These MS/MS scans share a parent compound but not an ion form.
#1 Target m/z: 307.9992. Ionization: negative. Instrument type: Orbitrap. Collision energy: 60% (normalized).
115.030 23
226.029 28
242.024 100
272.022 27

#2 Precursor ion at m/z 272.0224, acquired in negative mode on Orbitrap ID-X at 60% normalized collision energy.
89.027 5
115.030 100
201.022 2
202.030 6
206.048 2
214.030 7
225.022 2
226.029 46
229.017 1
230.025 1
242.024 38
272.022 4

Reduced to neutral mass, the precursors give 273.0298 from 307.9992 as [M+Cl]-; 273.0297 from 272.0224 as [M-H]-.
{"formula": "C13H8ClN3O2", "fragments": "from the [M-H]- precursor, 242.024 C13H7ClN2O-, 226.029 C13H7ClN2-, 115.030 C7H3N2-", "smiles": "O=[N+]([O-])c1ccc2nc(-c3ccc(Cl)cc3)[nH]c2c1"}
